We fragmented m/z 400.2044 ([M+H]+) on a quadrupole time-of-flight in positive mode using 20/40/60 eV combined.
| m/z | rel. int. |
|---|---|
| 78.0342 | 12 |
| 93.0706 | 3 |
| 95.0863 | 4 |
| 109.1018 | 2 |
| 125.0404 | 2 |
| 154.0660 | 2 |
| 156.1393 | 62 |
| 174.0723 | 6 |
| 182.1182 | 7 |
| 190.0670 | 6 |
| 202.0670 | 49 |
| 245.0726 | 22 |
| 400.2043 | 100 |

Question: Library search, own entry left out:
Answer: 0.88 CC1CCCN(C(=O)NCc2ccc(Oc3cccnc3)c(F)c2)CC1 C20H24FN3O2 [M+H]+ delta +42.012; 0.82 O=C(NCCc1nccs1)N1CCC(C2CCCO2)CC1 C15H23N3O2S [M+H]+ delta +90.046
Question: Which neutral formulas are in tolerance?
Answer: C14H28ClF2N7O2 (+2.5 ppm), C22H26FN3O3 (+3.3 ppm), C18H32ClF2NO4 (-4.2 ppm), C14H34ClN7S2 (-8.6 ppm); 78 CHNOPSFCl formulas within 10 ppm
Question: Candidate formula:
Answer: C22H26FN3O3
Question: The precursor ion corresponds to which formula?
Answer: C22H27FN3O3+
Question: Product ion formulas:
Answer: 245.0726 C13H10FN2O2+; 202.0670 C12H9FNO+; 190.0670 C11H9FNO+; 174.0723 C11H9FN+; 156.1393 C9H18NO+; 95.0863 C7H11+; 78.0342 C5H4N+
Question: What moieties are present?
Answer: urea; benzene ring; pyridine; pyrrolidine; aryl fluoride
Question: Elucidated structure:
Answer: O=C(NCc1ccc(Oc2cccnc2)c(F)c1)N1CCC(C2CCOCC2)C1
Question: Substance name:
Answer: N-{[3-fluoro-4-(pyridin-3-yloxy)phenyl]methyl}-3-(oxan-4-yl)pyrrolidine-1-carboxamide
